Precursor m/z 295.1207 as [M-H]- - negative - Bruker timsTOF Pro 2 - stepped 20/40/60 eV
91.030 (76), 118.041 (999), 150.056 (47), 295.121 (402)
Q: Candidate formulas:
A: C16H16N4O2 (+2.2 ppm), C16H24OS2 (+3.8 ppm), C8H20N6O4S (+4.4 ppm); 28 CHNOPSFCl formulas within 10 ppm
Q: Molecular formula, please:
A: C16H16N4O2
Q: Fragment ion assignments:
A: 150.056 C8H8NO2-, 118.041 C6H4N3-, 91.030 C5H3N2-
Q: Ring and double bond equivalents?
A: 11
Q: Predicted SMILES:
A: COc1cccc(C(=O)NCCNc2ccc(C#N)nc2)c1
Q: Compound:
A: N-{2-[(6-cyanopyridin-3-yl)amino]ethyl}-3-methoxybenzamide
